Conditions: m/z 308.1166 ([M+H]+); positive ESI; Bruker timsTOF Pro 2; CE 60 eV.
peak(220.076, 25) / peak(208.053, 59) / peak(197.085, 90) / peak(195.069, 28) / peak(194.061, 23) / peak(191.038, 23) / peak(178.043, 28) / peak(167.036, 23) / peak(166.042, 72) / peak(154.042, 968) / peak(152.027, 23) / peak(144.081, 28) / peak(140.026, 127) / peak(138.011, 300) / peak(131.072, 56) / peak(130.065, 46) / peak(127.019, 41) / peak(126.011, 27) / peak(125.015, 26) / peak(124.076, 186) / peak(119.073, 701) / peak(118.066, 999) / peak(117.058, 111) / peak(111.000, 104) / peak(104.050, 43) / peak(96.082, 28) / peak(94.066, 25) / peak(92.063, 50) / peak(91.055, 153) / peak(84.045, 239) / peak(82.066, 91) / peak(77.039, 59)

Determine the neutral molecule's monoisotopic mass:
307.1088
MolecularFormula:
C15H18ClN3O2
Structure, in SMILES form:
O=C1CC(C(=O)N2CCN(c3ccccc3Cl)CC2)CN1
Best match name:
4-[4-(2-chlorophenyl)piperazine-1-carbonyl]pyrrolidin-2-one
